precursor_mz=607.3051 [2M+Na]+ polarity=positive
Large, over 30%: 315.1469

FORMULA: C19H20N2O
FRAGMENTS: 315.1469 C19H20N2NaO+
INSTRUMENT: Bruker timsTOF Pro 2
COLLISION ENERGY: stepped 20/40/60 eV
CCS: 237.9
